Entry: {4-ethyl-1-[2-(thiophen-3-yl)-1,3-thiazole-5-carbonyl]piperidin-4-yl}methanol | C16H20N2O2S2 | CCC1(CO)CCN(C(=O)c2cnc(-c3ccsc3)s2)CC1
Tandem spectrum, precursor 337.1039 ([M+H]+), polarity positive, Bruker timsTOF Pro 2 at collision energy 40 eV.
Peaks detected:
+++ (30-100%):
337.105 [C16H21N2O2S2+]
++ (5-30%):
126.968, 142.123 [C8H16NO+], 165.979 [C7H4NS2+], 167.994 [C7H6NS2+], 193.974 [C8H4NOS2+], 195.989 [C8H6NOS2+], 291.063 [C14H15N2OS2+]
+ (0-5%):
110.007, 124.113 [C8H14N+], 134.061 [C8H8NO+], 176.108
Ion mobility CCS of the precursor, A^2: 184.1
